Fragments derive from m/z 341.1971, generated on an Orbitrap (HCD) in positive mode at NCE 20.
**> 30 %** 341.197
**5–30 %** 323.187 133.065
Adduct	[M+H]+
Candidate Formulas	C15H29FO7 (+0.3 ppm), C19H24N4O2 (-0.3 ppm), C9H22F2N10O2 (+0.9 ppm); 18 CHNOPSFCl formulas within 5 ppm
Formula	C19H24N4O2
Smiles	Cc1ccc(C)c(C(=O)NCc2nc(C)cc(N3CCOCC3)n2)c1
